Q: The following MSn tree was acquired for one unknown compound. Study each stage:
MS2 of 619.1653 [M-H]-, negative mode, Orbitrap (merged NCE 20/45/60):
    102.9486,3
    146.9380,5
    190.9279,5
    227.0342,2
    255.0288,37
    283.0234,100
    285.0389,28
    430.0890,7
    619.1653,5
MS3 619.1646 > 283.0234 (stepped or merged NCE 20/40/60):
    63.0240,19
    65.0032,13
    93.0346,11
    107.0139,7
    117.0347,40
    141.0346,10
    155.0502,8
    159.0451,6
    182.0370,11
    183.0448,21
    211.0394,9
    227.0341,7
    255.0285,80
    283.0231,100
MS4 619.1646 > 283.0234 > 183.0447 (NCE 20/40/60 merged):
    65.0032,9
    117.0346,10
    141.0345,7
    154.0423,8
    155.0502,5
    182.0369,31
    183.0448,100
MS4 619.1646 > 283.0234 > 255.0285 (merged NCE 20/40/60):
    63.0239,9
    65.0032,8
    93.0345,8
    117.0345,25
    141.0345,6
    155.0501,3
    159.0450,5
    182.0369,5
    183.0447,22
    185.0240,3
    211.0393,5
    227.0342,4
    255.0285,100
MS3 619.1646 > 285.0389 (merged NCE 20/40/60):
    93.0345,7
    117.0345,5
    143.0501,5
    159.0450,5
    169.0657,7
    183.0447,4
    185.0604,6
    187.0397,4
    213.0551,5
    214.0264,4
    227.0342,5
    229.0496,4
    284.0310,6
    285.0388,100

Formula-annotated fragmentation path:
C29H31O15- -(C14H24O9)-> C15H7O6- -(CO)-> C14H7O5-
C29H31O15- -(C14H22O9)-> C15H9O6-
{"formula": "C29H32O15", "class": "Flavonoid glycosides", "smiles": "CC(=O)OC1C(O)C(C)OC(Oc2c(-c3ccc(O)cc3)oc3cc(OC4OC(C)C(O)C(O)C4O)cc(O)c3c2=O)C1O"}
